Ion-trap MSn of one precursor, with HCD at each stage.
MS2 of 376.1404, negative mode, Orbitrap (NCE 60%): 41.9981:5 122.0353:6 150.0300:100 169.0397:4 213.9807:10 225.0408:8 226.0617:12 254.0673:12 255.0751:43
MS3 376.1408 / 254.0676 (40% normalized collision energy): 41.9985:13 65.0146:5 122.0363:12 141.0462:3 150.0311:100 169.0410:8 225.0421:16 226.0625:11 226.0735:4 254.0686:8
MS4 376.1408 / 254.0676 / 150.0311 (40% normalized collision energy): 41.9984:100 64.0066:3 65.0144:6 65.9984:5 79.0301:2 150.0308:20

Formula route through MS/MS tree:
C20H18N5O3-, minus C8H10O gives C12H8N5O2-, minus C6H4N2 gives C6H4N3O2-
1. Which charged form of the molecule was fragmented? [M-H]-
2. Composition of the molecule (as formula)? C20H19N5O3
3. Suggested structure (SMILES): COc1ccc(Cn2c(=O)n(C)c(=O)c3c(Nc4ccccc4)[nH]nc32)cc1
